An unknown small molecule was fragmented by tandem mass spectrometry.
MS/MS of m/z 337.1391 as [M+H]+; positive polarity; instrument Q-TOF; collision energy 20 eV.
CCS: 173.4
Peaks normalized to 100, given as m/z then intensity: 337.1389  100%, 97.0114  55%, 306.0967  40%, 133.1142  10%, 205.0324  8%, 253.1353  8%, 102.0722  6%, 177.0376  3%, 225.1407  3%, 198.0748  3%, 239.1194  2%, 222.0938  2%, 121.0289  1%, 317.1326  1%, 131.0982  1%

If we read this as [M+H]+, the neutral should be 337.1391 - 1.0073 = 336.1318 Da.
formula_candidates=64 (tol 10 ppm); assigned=C17H21FN2O2S; error=+3.1 ppm; rdbe=8
Breaking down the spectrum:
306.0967 C16H17FNO2S+, loss of methylamine (CH5N)
253.1353 C13H18FN2O2+, loss of C4H4S
133.1142 C6H14FN2+, loss of C11H8O2S
102.0722 C5H9FN+, loss of C12H13NO2S
Fragment-to-structure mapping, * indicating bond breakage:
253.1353 *CN1CC(F)CC1CN(C)C(=O)Cc1ccoc1
133.1142 *N(C)CC1CC(F)CN1*
It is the C17H21FN2O2S compound drawn as CN(CC1CC(F)CN1Cc1cccs1)C(=O)Cc1ccoc1.
